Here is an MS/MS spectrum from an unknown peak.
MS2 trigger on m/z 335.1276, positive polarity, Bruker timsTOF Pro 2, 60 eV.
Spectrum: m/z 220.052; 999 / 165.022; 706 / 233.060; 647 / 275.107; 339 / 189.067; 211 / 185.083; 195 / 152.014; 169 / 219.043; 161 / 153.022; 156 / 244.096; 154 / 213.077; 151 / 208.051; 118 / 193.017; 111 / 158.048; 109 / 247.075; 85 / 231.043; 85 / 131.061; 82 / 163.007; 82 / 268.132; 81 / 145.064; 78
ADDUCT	[M+H]+
FORMULA	C16H19ClN4O2
SMILES	COCC(=O)Nc1cc(-c2nnc3n2CCCCC3)ccc1Cl
